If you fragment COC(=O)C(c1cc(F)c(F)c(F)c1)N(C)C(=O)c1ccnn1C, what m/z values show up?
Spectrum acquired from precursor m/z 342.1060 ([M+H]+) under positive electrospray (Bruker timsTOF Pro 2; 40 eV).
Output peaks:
MAJOR [30-100%] at m/z 109.040, 175.037.
MODERATE [5-30%] at m/z 81.045, 82.053, 138.067, 145.026, 174.053.
MINOR [0-5%] at m/z 83.060, 127.036, 147.042, 172.038, 342.106.
Ion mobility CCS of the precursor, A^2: 176.6
